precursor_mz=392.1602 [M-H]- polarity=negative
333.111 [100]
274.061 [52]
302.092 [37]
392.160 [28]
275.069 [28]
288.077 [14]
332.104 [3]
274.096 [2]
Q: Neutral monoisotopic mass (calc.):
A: 393.1689
Q: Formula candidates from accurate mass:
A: C17H24ClN7O2 (-1.3 ppm), C16H28ClN3O6 (+2.1 ppm), C20H22F3N3O2 (+2.7 ppm), C22H23N3O4 (-3.5 ppm); 52 CHNOPSFCl formulas within 5 ppm
Q: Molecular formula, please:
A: C22H23N3O4
Q: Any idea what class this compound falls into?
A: Organoheterocyclic compounds > Diazanaphthalenes > Benzodiazines
Q: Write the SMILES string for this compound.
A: C#Cc1cccc(Nc2ncnc3cc(OCCOC)c(OCCOC)cc23)c1
Q: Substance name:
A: Erlotinib
Q: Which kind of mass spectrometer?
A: Orbitrap ID-X
Q: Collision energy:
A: NCE 30
